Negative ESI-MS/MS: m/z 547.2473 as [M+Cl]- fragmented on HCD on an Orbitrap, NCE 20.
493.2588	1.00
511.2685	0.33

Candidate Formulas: C30H40O7 (+1.0 ppm), C24H36N10OS (-3.0 ppm), C22H42ClF5N2O3 (-4.9 ppm); 93 CHNOPSFCl formulas within 5 ppm
Formula: C30H40O7
Fragments: 511.2685 C30H39O7-; 493.2588 C30H37O6-
Class: Lipids and lipid-like molecules > Prenol lipids
Np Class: Terpenoids > Triterpenoids
Name: Ganoderenic Acid D
Smiles: CC(=CC(=O)CC(C)C(=O)O)C1CC(=O)C2(C)C3=C(C(=O)CC12C)C1(C)CCC(=O)C(C)(C)C1CC3O
Main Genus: Ganoderma
